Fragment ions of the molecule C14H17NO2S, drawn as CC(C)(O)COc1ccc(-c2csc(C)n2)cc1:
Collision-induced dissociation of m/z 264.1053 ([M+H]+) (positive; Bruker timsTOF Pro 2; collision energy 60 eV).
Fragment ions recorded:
s [over 30%] | 77.0386, 89.0387, 107.0495, 121.0109, 133.0111
m [5 to 30%] | 79.0540, 91.0539, 118.0417, 123.0267, 150.0134, 151.0212, 163.0454
